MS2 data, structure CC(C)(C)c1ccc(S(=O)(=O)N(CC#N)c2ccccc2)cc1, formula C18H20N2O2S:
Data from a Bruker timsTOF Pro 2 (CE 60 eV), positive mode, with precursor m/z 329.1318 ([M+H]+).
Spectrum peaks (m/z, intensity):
- +++ (above 30% of base peak): 131.0607 [C8H7N2+],104.0492 [C7H6N+]
- ++ (5-30%): 77.0388 [C6H5+],102.0342 [C7H4N+]
- + (below 5%): 103.0530,92.0584,105.0707,117.0717,118.0788 [C9H10+],107.0886,91.0517,106.0645 [C7H8N+]
